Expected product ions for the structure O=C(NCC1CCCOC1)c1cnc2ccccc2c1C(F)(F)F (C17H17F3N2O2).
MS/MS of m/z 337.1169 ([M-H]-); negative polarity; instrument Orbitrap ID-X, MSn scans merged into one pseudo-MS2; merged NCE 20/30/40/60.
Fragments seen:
ABUNDANT, > 30 %: [196.038 [C10H5F3N-]]
LESS ABUNDANT, 5–30 %: [68.996 [CF3-] 176.032 [C10H4F2N-]]
LOW ABUNDANCE, ≤ 5 %: [126.035 [C9H4N-] 136.019 [C10H2N-] 144.045 156.025 [C10H3FN-] 214.049]
